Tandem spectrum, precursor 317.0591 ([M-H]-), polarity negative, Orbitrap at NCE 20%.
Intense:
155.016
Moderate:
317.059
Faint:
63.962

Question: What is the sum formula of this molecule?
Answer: C15H14N2O4S
Question: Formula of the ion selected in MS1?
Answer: C15H13N2O4S-
Question: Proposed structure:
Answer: C(#N)c1c(NC(=O)CS(=O)(=O)c2ccccc2)oc(C)c1C
